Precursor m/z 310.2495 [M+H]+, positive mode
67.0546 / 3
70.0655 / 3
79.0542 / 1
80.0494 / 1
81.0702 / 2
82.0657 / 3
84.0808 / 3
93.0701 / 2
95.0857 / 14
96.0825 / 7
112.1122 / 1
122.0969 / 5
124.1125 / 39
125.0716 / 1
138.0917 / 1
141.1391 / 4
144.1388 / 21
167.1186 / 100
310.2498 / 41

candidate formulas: C10H31N9S (-0.3 ppm), C14H32FN3O3 (-1.8 ppm), C17H31N3O2 (+1.9 ppm); 7 CHNOPSFCl formulas within 10 ppm
formula: C17H31N3O2
smiles: COCCC1(CNC(=O)NC2CCN(C3CC3)CC2)CCC1
instrument: Bruker timsTOF Pro 2
collision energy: 20/40/60 eV combined
ccs: 177.8
